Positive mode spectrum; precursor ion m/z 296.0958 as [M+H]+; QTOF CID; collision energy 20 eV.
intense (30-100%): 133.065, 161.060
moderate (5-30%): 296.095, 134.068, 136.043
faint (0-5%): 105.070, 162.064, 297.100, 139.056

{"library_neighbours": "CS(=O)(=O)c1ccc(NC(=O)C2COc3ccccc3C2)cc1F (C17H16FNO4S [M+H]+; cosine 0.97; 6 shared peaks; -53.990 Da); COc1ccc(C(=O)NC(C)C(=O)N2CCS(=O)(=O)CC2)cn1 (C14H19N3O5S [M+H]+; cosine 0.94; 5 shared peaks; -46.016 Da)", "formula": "C14H17NO4S", "fragments": "161.060 C10H9O2+, 136.043 C4H10NO2S+, 133.065 C9H9O+, 105.070 C8H9+", "smiles": "O=C(C1COc2ccccc2C1)N1CCS(=O)(=O)CC1"}
